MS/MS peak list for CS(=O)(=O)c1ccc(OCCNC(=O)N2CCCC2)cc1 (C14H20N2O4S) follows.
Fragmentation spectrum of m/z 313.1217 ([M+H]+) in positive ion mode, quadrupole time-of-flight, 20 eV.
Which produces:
intense, above 30% of base peak	98.061 [C5H8NO+]; 313.122 [C14H21N2O4S+]
moderate, 5-30%	72.081 [C4H10N+]; 141.103 [C7H13N2O+]
